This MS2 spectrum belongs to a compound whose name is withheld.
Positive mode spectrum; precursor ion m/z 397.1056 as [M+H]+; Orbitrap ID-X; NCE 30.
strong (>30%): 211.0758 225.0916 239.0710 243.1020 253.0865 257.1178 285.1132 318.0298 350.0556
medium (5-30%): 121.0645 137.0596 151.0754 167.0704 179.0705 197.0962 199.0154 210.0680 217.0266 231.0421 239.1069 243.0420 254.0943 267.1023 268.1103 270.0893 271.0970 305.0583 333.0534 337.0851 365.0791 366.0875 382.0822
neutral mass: 396.0974
precursor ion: C18H22O8P+
fragments: 350.0556 C16H15O7P+; 318.0298 C15H11O6P+; 285.1132 C17H17O4+; 257.1178 C16H17O3+; 253.0865 C16H13O3+
formula: C18H21O8P
rdbe: 9
class: Phenylpropanoids and polyketides > Stilbenes
groups: methoxy; phosphate; benzene ring
smiles: COc1ccc(C=Cc2cc(OC)c(OC)c(OC)c2)cc1OP(=O)(O)O
name: Fosbretabulin
